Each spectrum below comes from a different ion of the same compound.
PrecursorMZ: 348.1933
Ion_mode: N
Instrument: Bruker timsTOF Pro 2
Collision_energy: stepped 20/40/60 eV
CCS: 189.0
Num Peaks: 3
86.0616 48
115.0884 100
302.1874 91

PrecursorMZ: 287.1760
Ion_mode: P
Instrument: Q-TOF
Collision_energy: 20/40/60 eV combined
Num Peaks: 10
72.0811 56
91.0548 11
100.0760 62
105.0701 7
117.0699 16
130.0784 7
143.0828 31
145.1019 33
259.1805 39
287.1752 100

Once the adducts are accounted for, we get 303.1951 from 348.1933 as [M+HCOO]-, 303.1953 from 287.1760 as [M+H-NH3]+.
FORMULA	C17H25N3O2
FRAGMENTS	from the [M+H-NH3]+ precursor, 259.1805 C16H23N2O+; 145.1019 C11H13+; 143.0828 C6H11N2O2+; 100.0760 C5H10NO+; 72.0811 C4H10N+
SMILES	CC1(CNC(=O)NCC(C)(C)C(N)=O)Cc2ccccc2C1
